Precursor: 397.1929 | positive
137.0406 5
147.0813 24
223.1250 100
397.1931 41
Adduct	[M+H]+
Candidate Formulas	C23H25FN2O3 (+1.8 ppm), C15H24N8O5 (-3.4 ppm), C18H23F3N6O (-7.4 ppm), C21H24F4N2O (+7.9 ppm); 90 CHNOPSFCl formulas within 10 ppm
Formula	C23H25FN2O3
Fragments	223.1250 C12H16FN2O+, 137.0406 C8H6FO+
Smiles	Cc1ccc(C(=O)N2CCN(C(=O)C3CCCc4c(O)cccc43)CC2)cc1F
Name	5-[4-(3-fluoro-4-methylbenzoyl)piperazine-1-carbonyl]-5,6,7,8-tetrahydronaphthalen-1-ol
Instrument	Bruker timsTOF Pro 2
Collision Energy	20 eV
Ccs	201.0
